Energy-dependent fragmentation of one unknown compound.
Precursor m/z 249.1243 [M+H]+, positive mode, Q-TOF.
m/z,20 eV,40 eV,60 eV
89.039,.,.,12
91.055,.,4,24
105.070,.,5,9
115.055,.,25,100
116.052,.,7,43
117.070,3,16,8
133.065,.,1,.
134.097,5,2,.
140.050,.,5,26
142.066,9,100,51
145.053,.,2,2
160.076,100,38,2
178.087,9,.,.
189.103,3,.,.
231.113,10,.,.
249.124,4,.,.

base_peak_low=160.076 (C10H10NO+); base_peak_high=115.055 (C9H7+)
{"formula": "C13H16N2O3", "smiles": "O=C(O)CCNC(=O)N1CCc2ccccc2C1"}
